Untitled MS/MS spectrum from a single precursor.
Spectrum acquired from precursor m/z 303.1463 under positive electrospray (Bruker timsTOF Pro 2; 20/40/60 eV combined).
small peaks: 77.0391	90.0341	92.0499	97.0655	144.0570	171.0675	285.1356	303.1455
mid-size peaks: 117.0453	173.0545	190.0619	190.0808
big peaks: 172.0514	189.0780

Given [M+H]+, one obtains M = 303.1463 - 1.0073 = 302.1390 Da.
Candidates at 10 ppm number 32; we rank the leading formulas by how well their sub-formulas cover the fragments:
C13H23N2O4P -1.7 ppm, 94%
C15H18N4O3 +3.8 ppm, 94%
C11H22F3N2O2P +6.4 ppm, 92%
Tie-break: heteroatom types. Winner C15H18N4O3 (+3.8 ppm, RDBE 9); runner-up C13H23N2O4P needs more element kinds.
Main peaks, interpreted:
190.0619 C9H8N3O2+, loss of C6H11NO
189.0780 C9H9N4O+, loss of C6H10O2
172.0514 C9H6N3O+, loss of C6H13NO2
77.0391 C6H5+, loss of C9H14N4O3; phenyl
The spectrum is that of N-[4-(hydroxymethyl)oxan-4-yl]-1-phenyl-1H-1,2,4-triazole-3-carboxamide, C15H18N4O3, SMILES O=C(NC1(CO)CCOCC1)c1ncn(-c2ccccc2)n1.
